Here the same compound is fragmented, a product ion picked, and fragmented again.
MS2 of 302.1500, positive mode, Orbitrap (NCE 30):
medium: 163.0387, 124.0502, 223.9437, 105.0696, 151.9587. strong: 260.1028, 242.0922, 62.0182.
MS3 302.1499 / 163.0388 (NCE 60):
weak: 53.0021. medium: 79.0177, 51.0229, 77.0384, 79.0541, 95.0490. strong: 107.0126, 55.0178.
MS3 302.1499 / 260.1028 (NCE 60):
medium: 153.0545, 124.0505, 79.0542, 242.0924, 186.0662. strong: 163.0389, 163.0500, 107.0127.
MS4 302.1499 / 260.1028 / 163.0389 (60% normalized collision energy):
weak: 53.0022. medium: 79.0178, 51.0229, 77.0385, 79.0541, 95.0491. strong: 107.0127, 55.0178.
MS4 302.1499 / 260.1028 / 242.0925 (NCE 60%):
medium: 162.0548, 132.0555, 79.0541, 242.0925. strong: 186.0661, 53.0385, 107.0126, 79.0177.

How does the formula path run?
C16H20N3O3+, minus C7H13N3 gives C9H7O3+
C16H20N3O3+, minus C3H6 gives C13H14N3O3+, minus C4H7N3 gives C9H7O3+
C16H20N3O3+, minus C3H6 gives C13H14N3O3+, minus H2O gives C13H12N3O2+
1. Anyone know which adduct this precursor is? [M+H]+
2. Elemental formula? C16H19N3O3
3. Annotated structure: Cc1cc(NC(=O)c2ccc3c(c2)OCCO3)n(C(C)C)n1
